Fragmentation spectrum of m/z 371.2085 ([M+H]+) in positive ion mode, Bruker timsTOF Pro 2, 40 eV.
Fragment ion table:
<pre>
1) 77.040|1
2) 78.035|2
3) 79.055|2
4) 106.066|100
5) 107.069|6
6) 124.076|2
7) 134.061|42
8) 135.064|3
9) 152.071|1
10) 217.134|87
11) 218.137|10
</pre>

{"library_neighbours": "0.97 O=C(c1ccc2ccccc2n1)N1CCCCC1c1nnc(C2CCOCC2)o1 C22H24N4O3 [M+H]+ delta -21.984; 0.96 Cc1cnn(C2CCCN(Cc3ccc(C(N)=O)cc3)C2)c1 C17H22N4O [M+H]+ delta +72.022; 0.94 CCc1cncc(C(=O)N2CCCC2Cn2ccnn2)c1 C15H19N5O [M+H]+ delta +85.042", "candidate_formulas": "C20H26N4O3 (+2.0 ppm), C18H23FN8 (-4.7 ppm), C15H32FN2O5P (-5.6 ppm), C13H31N4O6P (+8.4 ppm), C18H25F3N4O (+8.6 ppm); 57 CHNOPSFCl formulas within 10 ppm", "formula": "C20H26N4O3", "smiles": "c1(C2CCCCN2C(=O)c2ncccc2CC)nnc(C2CCOCC2)o1"}
